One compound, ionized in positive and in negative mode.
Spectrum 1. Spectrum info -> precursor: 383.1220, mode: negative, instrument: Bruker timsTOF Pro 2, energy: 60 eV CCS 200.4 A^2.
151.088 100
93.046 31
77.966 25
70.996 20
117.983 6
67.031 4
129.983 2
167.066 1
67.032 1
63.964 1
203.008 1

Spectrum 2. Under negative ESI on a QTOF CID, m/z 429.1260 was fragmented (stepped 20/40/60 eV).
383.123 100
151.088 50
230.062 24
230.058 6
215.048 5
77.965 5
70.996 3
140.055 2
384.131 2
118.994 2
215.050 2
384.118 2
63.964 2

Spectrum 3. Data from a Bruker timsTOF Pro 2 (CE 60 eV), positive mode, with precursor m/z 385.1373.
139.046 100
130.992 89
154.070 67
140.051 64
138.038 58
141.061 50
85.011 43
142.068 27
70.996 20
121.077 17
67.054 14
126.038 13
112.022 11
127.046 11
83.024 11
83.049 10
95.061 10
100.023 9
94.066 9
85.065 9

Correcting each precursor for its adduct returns 384.1293 from 383.1220 as [M-H]-, 384.1278 from 429.1260 as [M+HCOO]-, 384.1300 from 385.1373 as [M+H]+.
1. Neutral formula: C16H24N4O3S2
2. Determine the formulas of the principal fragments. from the [M+H]+ precursor, 154.070 C8H12NS+, 141.061 C7H11NS+, 139.046 C7H9NS+, 138.038 C7H8NS+, 130.992 C3H3N2O2S+
3. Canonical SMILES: CC(C)c1nc(CCNS(=O)(=O)c2cnn(C3CCOCC3)c2)cs1
